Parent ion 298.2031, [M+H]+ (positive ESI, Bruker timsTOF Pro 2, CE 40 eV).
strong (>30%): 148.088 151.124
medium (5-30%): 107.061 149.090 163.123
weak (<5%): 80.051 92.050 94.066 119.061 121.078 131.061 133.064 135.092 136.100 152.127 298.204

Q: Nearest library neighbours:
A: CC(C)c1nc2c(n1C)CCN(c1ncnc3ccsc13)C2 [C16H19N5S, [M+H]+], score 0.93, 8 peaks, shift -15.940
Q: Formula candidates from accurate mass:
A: C17H23N5 (+1.6 ppm), C14H24FN5O (-2.2 ppm), C11H28ClN5O2 (+9.0 ppm), C10H28N5O3P (+9.6 ppm); 13 CHNOPSFCl formulas within 10 ppm
Q: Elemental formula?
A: C17H23N5
Q: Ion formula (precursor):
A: C17H24N5+
Q: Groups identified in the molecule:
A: imidazole; pyrimidine
Q: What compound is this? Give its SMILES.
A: CC(C)c1nc2c(n1C)CCN(c1ncnc3c1CCC3)C2
